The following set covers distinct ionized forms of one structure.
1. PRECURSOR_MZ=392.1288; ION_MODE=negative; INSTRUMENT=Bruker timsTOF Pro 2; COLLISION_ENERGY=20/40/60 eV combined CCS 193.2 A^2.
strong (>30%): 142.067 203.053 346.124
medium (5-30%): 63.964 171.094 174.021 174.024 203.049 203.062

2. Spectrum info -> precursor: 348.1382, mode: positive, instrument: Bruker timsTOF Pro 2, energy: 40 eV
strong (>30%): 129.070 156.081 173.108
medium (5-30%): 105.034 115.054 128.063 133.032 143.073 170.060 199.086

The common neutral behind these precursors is 347.1306 from 392.1288 as [M+HCOO]-, 347.1309 from 348.1382 as [M+H]+.
{"formula": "C17H21N3O3S", "fragments": "from the [M+H]+ precursor, 199.086 C12H11N2O+, 173.108 C11H13N2+, 156.081 C11H10N+, 129.070 C10H9+, 115.054 C9H7+", "name": "(3S,4R)-3-cyano-N-[(1,1-dioxo-1lambda6-thiolan-2-yl)methyl]-4-phenylpyrrolidine-1-carboxamide", "smiles": "N(CC1CCCS1(=O)=O)C(=O)N1CC(C#N)C(c2ccccc2)C1"}
